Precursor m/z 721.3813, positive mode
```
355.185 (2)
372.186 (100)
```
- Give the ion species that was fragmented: [2M+Na]+
- Anyone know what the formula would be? C19H25F2N3O
- Precursor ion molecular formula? C38H50F4N6NaO2+
- how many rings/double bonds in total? 8
- Instrument: Bruker timsTOF Pro 2
- Collision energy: 40 eV
- CCS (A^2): 253.6
